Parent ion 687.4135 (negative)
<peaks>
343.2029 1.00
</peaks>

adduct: [2M-H]-
formula: C20H28N2O3
fragments: 343.2029 C20H27N2O3-
instrument: Bruker timsTOF Pro 2
collision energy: 40 eV
ccs: 261.1
